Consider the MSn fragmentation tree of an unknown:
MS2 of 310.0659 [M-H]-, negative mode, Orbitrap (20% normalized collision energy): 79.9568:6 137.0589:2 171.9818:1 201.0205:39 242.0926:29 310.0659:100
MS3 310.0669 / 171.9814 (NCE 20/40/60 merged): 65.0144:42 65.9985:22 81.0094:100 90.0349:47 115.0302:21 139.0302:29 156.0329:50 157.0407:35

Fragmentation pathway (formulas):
C13H13FN3O3S-, minus C9H11F gives C4H2N3O3S-
Molecular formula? C13H14FN3O3S. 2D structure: CCOc1ncc(NS(=O)(=O)Cc2ccccc2F)cn1.
